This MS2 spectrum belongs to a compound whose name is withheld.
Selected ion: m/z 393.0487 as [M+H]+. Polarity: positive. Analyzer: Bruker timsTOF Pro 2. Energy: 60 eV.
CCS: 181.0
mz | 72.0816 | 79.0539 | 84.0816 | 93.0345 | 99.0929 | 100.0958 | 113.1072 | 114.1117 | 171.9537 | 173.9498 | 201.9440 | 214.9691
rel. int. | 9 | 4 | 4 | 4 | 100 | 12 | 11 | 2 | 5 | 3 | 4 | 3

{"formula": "C14H21BrN2O4S", "smiles": "C1(C)CN(S(=O)(=O)c2cc(OC)c(OC)cc2Br)CC(C)N1"}
